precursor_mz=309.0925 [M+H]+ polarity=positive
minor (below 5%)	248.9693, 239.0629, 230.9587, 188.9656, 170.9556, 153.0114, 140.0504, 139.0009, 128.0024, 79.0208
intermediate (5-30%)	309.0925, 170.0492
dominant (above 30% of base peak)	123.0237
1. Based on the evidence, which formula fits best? C12H13FN6OS
2. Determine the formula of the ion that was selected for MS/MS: C12H14FN6OS+
3. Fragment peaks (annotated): 170.0492 C5H8N5S+, 123.0237 C7H4FO+
4. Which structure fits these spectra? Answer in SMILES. CCCn1nnc(NC(=S)NC(=O)c2ccc(F)cc2)n1
5. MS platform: Orbitrap ID-X
6. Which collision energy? NCE 15%
